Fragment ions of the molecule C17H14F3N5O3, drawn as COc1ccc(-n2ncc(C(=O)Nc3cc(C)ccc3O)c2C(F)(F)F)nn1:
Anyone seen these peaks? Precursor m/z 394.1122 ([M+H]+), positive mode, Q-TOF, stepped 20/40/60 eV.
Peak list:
strong (>30%): 271.045 334.095 394.113
medium (5-30%): 223.043 234.067 251.038 263.071 374.107
weak (<5%): 109.040 176.046 243.049 306.099
Collision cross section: 187.9
